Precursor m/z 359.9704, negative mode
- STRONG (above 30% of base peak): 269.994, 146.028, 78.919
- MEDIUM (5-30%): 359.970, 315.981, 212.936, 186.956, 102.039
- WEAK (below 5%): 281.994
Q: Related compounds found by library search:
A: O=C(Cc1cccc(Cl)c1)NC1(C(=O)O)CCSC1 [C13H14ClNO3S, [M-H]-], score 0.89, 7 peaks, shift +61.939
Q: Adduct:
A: [M-H]-
Q: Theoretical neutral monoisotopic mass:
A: 360.9784
Q: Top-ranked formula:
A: C13H13BrFNO3S
Q: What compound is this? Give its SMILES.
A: O=C(Cc1ccc(F)c(Br)c1)NC1(C(=O)O)CCSC1
Q: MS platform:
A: Bruker timsTOF Pro 2
Q: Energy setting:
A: 20/40/60 eV combined
Q: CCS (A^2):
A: 175.6
